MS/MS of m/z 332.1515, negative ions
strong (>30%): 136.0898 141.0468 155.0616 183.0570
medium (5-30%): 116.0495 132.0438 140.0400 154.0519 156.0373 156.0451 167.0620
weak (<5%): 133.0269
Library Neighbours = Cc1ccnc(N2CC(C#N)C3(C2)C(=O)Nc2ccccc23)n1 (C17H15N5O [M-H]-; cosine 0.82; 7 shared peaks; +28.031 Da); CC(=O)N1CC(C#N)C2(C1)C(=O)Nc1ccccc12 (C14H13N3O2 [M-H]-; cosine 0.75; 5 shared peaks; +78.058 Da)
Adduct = [M-H]-
Candidate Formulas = C19H19N5O (-0.6 ppm), C16H25F2NO2S (+4.1 ppm), C15H27NO5S (-6.7 ppm), C10H26Cl2FN7 (-6.9 ppm); 34 CHNOPSFCl formulas within 10 ppm
Formula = C19H19N5O
Smiles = Cc1nc(C)c(C)c(N2CC(C#N)C3(C2)C(=O)Nc2ccccc23)n1
Name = 2-oxo-1'-(2,5,6-trimethylpyrimidin-4-yl)-1,2-dihydrospiro[indole-3,3'-pyrrolidine]-4'-carbonitrile
Instrument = Bruker timsTOF Pro 2
Collision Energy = 60 eV
Ccs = 275.5
